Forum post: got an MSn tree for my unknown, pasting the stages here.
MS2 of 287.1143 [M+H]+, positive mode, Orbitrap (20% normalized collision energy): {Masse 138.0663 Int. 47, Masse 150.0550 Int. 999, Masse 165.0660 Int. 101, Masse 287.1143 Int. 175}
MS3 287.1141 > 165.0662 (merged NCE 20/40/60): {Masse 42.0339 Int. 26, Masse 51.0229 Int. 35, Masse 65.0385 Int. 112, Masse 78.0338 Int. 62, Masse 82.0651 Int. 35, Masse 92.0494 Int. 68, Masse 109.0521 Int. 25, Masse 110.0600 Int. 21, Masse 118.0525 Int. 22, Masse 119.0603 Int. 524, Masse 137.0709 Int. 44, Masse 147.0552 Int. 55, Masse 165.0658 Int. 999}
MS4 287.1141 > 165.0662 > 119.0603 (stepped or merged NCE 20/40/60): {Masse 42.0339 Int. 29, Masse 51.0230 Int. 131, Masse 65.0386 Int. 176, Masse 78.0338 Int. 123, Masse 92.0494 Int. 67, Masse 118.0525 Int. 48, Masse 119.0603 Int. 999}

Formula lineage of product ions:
C14H15N4O3+ -(C6H6N2O)-> C8H9N2O2+ -(CH2O2)-> C7H7N2+
1. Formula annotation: C14H14N4O3
2. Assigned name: Pyridoxal isonicotinoyl hydrazone
3. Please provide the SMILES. c1(C)ncc(CO)c(C=NNC(=O)c2ccncc2)c1O
